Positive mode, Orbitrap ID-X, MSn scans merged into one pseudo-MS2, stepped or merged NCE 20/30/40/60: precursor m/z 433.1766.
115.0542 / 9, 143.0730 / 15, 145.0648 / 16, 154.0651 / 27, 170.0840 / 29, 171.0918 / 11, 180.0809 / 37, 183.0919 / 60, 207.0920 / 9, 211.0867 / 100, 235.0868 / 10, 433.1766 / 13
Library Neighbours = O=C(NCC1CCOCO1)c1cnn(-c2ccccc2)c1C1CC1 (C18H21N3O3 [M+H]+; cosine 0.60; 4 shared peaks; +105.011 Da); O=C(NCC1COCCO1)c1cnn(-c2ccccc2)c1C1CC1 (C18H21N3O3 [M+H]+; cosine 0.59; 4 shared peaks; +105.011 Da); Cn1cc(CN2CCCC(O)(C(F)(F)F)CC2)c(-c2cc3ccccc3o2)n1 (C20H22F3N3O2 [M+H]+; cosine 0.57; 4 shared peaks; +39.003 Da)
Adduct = [M+H]+
Candidate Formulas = C24H30FO2PS (+1.2 ppm), C26H20N6O (-1.2 ppm), C24H29ClO5 (-2.4 ppm); 91 CHNOPSFCl formulas within 5 ppm
Formula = C26H20N6O
Smiles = O=C(Cn1nnc(-c2ccncc2)c1-c1ccccc1)Nc1ccc(-c2ccccc2)cn1
Name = IWP-O1
